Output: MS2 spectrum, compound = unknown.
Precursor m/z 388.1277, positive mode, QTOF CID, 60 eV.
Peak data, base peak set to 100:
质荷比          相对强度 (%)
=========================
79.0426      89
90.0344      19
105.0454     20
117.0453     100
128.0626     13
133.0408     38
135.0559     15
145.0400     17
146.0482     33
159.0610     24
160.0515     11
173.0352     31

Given [M+H]+, one obtains M = 388.1277 - 1.0073 = 387.1204 Da.
Elemental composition C20H16F3N3O2 (+2.5 ppm, RDBE 13), picked from 131 formulas within 10 ppm.
Breaking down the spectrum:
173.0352 C9H5N2O2+, loss of C11H12F3N
145.0400 C8H5N2O+, loss of C12H12F3NO
Likely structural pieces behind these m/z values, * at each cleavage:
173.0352 *C(=O)c1coc(-c2cccnc2)n1
145.0400 *c1coc(-c2cccnc2)n1
Structure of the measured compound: 3-{4-[2-phenyl-2-(trifluoromethyl)pyrrolidine-1-carbonyl]-1,3-oxazol-2-yl}pyridine, C20H16F3N3O2, O=C(c1coc(-c2cccnc2)n1)N1CCCC1(c1ccccc1)C(F)(F)F.
Isomeric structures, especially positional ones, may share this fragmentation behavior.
